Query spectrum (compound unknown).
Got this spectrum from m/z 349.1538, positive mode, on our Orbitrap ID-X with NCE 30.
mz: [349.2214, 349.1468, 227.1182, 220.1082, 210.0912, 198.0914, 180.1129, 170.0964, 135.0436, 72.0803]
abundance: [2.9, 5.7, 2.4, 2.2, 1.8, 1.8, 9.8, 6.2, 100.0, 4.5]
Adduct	[M+H]+
Neutral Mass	348.1474
Precursor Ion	C21H21N2O3+
Fragments	170.0964 C12H12N+; 135.0436 C8H7O2+
Diagnostic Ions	135.0436 = methylenedioxybenzyl or methoxybenzoyl
Formula	C21H20N2O3
Rdbe	13
Groups	amide; benzene ring
Smiles	Cc1ccc(-n2cccc2CC(=O)NCc2ccc3c(c2)OCO3)cc1
Name	N-[(2H-1,3-BENZODIOXOL-5-YL)METHYL]-2-[1-(4-METHYLPHENYL)-1H-PYRROL-2-YL]ACETAMIDE
